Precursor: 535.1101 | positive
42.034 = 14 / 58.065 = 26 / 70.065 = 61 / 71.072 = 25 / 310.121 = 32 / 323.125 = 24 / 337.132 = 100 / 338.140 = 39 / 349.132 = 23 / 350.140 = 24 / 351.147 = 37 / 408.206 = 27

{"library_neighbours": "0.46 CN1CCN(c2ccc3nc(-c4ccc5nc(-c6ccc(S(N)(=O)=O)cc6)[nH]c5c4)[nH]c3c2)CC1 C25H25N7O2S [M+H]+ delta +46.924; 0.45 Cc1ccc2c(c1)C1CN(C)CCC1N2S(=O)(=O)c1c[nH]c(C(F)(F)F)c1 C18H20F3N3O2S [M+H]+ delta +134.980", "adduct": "[M+H]+", "formula": "C25H23IN6", "smiles": "c1(-c2nc3ccc(-c4nc5ccc(N6CCN(C)CC6)cc5[nH]4)cc3[nH]2)ccccc1I", "name": "ortho-iodoHoechst 33258", "instrument": "Orbitrap ID-X", "collision_energy": "60% (normalized)"}
